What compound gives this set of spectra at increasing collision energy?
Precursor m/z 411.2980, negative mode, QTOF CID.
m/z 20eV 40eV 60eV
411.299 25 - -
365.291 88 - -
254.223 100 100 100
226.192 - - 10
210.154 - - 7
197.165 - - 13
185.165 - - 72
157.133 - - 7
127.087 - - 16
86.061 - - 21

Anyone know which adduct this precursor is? [M+HCOO]-
Candidate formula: C20H38N4O2
Structure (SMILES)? CCCN(CC)CC(C)NC(=O)C1CCCN(C(=O)NC2CCCC2)C1
